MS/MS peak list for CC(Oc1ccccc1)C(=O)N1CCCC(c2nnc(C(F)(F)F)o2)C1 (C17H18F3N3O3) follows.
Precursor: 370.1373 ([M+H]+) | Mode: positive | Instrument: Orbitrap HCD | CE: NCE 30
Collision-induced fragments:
55.018 ... 4 C3H3O+
93.070 ... 6 C7H9+
121.065 ... 100 C8H9O+
193.058 ... 3 C7H8F3N2O+
205.058 ... 8 C8H8F3N2O+
220.069 ... 7 C8H9F3N3O+
222.085 ... 41 C8H11F3N3O+
234.085 ... 4 C9H11F3N3O+
248.100 ... 30 C10H13F3N3O+
276.095 ... 38 C11H13F3N3O2+
277.103 ... 2
370.137 ... 4 C17H19F3N3O3+
